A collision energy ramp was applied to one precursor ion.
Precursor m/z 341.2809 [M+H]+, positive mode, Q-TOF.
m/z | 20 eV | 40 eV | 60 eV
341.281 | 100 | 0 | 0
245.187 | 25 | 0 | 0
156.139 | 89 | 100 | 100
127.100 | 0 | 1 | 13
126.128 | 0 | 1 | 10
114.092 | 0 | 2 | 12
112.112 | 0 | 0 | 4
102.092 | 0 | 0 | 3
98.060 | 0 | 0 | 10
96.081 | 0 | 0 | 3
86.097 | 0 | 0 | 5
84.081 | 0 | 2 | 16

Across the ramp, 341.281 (C19H37N2O3+) is the base peak at the low end and 156.139 (C9H18NO+) at the high end.
Fragments: 245.187 C12H25N2O3+, 156.139 C9H18NO+, 127.100 C7H13NO+, 114.092 C6H12NO+, 98.060 C5H8NO+, 84.081 C5H10N+
Formula: C19H36N2O3
Name: N-[2-(cycloheptyloxy)ethyl]-2-(2-ethylmorpholin-4-yl)butanamide
Smiles: CCC1CN(C(CC)C(=O)NCCOC2CCCCCC2)CCO1
